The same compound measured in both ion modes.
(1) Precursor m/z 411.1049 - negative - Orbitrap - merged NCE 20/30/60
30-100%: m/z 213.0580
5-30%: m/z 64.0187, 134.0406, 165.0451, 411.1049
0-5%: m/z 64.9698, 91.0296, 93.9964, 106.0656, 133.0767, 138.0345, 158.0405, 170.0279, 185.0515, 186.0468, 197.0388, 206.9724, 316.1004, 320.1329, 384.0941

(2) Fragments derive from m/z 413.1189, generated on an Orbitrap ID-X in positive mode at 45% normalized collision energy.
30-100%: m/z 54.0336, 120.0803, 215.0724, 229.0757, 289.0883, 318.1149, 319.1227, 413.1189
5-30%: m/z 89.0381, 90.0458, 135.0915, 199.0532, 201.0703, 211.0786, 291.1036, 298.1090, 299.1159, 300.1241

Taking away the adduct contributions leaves 412.1122 from 411.1049 as [M-H]-; 412.1116 from 413.1189 as [M+H]+.
FORMULA	C19H17FN6O2S
FRAGMENTS	from the [M+H]+ precursor, 319.1227 C18H14FN5+; 318.1149 C18H13FN5+; 299.1159 C18H13N5+; 298.1090 C18H12N5+; 215.0724 C11H8FN4+
SMILES	S(=O)(=O)(NC)c1ccc(CNc2ccc3nnc(-c4ccccc4F)n3n2)cc1
